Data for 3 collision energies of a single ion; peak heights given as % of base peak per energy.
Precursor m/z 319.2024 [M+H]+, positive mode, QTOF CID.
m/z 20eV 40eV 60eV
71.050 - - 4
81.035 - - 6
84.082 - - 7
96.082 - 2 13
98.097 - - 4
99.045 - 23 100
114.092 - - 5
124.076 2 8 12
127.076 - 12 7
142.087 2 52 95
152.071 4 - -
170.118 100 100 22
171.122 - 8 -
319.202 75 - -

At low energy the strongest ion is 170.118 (C9H16NO2+), but at high energy 99.045 (C5H7O2+) outgrows it.
Formula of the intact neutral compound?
C18H26N2O3
Annotation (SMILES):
CCOC(=O)C1CCCN(CC(=O)Nc2cc(C)cc(C)c2)C1
